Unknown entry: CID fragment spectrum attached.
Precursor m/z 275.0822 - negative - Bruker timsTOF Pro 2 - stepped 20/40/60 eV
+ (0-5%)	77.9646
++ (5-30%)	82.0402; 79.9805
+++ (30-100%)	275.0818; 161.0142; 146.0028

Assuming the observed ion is [M-H]-, M is 275.0822 + 1.0073 = 276.0895 Da.
The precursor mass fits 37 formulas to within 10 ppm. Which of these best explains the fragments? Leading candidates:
C9H16N4O4S +0.9 ppm, 100%
C8H14FN6O2P -1.9 ppm, 99%
C15H17O3P -7.4 ppm, 89%
C7H15F3N4O2S +9.8 ppm, 100%
Tie-break: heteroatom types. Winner C9H16N4O4S (+0.9 ppm, RDBE 4); runner-up C7H15F3N4O2S needs more element kinds.
My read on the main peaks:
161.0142 C3H5N4O2S-, loss of C6H10O2
146.0028 C3H4N3O2S-, loss of C6H11NO2
82.0402 C3H4N3-, loss of C6H11NO4S
79.9805 H2NO2S-, loss of C9H13N3O2
Explained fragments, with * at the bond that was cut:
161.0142 *NS(=O)(=O)c1cnn(C)n1
146.0028 *S(=O)(=O)c1cnn(C)n1
82.0402 *c1cnn(C)n1
79.9805 *NS(*)(=O)=O
Verdict: CC(C)CC(NS(=O)(=O)c1cnn(C)n1)C(=O)O (formula C9H16N4O4S).
Stereochemistry: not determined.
